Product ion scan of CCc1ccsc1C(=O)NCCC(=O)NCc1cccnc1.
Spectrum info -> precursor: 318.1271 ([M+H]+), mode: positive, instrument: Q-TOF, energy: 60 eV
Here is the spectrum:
**Tall (above 30% of base peak)** 139.021,111.026,97.011,77.039
**Medium (5-30%)** 123.998,121.011,109.076,106.042,96.003,92.049,80.050,78.046,67.054
**Short (below 5%)** 113.023,110.019,109.010,107.061,99.006,85.010
